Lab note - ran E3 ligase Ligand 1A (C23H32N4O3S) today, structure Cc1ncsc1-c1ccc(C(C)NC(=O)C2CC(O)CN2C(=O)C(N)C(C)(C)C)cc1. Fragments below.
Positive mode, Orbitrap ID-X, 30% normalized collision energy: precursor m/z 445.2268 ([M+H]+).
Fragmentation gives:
Major: 202.0685 [C12H12NS+]
Moderate: 86.0963 [C5H12N+] 131.0814 [C5H11N2O2+] 332.1424 [C17H22N3O2S+]
Minor: 86.0600 [C4H8NO+] 199.1441 [C10H19N2O2+] 227.1393 [C11H19N2O3+]
